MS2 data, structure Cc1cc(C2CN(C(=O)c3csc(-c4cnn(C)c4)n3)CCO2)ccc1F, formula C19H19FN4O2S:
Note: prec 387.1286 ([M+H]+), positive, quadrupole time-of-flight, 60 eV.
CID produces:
(84.975, 2) / (108.056, 3) / (109.046, 4) [C7H6F+] / (120.056, 100) / (123.062, 2) [C8H8F+] / (132.056, 5) / (137.017, 7) [C6H5N2S+] / (146.053, 5) [C10H7F+] / (147.060, 3) [C10H8F+] / (148.057, 2) [C9H7FN+] / (164.028, 34) [C7H6N3S+] / (191.039, 4) [C8H7N4S+] / (192.023, 28)
Collision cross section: 197.2
